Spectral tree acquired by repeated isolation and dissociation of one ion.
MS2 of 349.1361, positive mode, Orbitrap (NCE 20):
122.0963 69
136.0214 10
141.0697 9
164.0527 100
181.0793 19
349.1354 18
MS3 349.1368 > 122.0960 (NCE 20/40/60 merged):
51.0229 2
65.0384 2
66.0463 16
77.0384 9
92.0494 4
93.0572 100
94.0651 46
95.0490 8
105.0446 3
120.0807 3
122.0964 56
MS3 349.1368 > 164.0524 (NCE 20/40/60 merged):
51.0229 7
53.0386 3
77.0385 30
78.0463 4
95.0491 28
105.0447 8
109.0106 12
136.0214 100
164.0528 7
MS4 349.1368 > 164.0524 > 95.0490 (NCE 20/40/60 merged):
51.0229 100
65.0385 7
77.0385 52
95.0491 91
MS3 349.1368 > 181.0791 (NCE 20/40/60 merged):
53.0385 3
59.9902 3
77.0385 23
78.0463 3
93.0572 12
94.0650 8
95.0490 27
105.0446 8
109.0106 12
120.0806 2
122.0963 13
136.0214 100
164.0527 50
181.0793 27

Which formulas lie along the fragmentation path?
C21H21N2OS+ -(C13H9NOS)-> C8H12N+
C21H21N2OS+ -(C12H11NO)-> C9H10NS+
C21H21N2OS+ -(C12H8O)-> C9H13N2S+
{"adduct": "[M+H]+", "formula": "C21H20N2OS", "smiles": "CCN(C(=S)NC(=O)Cc1cccc2ccccc12)c1ccccc1"}
